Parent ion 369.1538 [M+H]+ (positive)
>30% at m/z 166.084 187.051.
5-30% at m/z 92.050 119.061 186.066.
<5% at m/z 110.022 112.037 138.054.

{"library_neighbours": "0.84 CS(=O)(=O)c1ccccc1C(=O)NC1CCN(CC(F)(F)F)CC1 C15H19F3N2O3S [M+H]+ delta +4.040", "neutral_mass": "368.1460", "formula": "C17H19F3N4O2", "smiles": "Cc1ccc2ncc(C(=O)NC3CCCN(CC(F)(F)F)C3)c(=O)n2c1", "instrument": "Bruker timsTOF Pro 2", "collision_energy": "40 eV", "ccs": "183.2"}
